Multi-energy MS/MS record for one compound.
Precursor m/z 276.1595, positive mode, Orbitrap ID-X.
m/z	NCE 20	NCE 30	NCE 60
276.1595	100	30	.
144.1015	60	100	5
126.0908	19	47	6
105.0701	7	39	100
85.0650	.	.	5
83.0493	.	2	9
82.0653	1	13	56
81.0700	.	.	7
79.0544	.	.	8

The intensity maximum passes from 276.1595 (C16H22NO3+) at low energy to 105.0701 (C8H9+) at high energy.
1. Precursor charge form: [M+H]+
2. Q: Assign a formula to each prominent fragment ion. 144.1015 C7H14NO2+, 126.0908 C7H12NO+, 105.0701 C8H9+, 82.0653 C5H8N+
3. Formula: C16H21NO3
4. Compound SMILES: Cc1ccccc1CC(=O)N1CCC(CC(=O)O)CC1
